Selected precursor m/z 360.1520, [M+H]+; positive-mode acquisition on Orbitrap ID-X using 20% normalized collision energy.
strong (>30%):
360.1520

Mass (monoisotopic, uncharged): 359.1441. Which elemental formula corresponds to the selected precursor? C20H19BN3O3+. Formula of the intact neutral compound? C20H18BN3O3. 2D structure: COc1c(B(O)O)cccc1-c1nc2ccc3[nH]ncc3c2c2c1CCC2.
